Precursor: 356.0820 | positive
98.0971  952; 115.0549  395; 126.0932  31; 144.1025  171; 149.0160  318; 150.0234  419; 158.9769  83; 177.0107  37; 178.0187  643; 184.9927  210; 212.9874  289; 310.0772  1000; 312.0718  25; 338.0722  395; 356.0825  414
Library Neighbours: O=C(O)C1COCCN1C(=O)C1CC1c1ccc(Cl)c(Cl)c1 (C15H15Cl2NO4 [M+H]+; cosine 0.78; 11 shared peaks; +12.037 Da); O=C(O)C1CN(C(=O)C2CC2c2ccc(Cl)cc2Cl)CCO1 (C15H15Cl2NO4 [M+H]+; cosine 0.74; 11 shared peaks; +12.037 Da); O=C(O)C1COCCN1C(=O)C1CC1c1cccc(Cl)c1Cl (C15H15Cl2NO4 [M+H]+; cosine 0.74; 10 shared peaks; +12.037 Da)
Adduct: [M+H]+
Formula: C17H19Cl2NO3
Neutral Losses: H2O (water) to 338.0722, CH2O2 (formic acid (or H2O + CO)) to 310.0772
Smiles: CC1(C(=O)O)CCCN(C(=O)C2CC2c2cc(Cl)cc(Cl)c2)C1
Instrument: Bruker timsTOF Pro 2
Collision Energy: stepped 20/40/60 eV
Ccs: 184.0
